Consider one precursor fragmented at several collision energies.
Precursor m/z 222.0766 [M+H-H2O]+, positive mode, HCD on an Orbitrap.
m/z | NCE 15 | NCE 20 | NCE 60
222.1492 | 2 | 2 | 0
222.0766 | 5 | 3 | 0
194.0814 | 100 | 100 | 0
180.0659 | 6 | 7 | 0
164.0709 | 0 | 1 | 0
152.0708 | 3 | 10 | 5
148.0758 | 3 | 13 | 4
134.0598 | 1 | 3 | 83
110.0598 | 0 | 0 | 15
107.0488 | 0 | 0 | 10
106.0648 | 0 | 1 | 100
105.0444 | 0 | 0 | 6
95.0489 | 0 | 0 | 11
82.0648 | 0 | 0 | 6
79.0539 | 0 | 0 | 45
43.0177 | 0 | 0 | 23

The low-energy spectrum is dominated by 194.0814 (C10H12NO3+), the high-energy spectrum by 106.0648 (C7H8N+).
What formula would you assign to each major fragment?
194.0814 C10H12NO3+, 152.0708 C8H10NO2+, 148.0758 C9H10NO+, 134.0598 C8H8NO+, 110.0598 C6H8NO+, 106.0648 C7H8N+, 43.0177 C2H3O+
What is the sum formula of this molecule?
C11H13NO5
Chemical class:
Organooxygen compounds / Carbonyl compounds
SMILES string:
CC(=O)c1[nH]cc(CCC(=O)O)c1CC(=O)O
